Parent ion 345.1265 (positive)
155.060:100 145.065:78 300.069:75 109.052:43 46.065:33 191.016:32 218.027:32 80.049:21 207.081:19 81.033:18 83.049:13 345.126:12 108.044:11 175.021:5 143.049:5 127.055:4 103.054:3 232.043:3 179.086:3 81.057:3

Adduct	[M+H]+
Candidate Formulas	C18H20N2O3S (-0.7 ppm), C12H19F3N2O6 (-0.9 ppm), C21H16F4 (+1.2 ppm); 40 CHNOPSFCl formulas within 5 ppm
Formula	C18H20N2O3S
Fragments	300.069 C16H14NO3S+; 218.027 C11H8NO2S+; 191.016 C10H7O2S+; 109.052 C6H7NO+; 83.049 C5H7O+; 81.033 C5H5O+; 80.049 C5H6N+; 46.065 C2H8N+
Groups	tertiary amine, sulfonamide, benzene ring, furan
Smiles	CN(C)C(CNS(=O)(=O)c1ccc2ccccc2c1)c1ccco1
Instrument	Orbitrap ID-X
Collision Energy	merged NCE 20/30/60
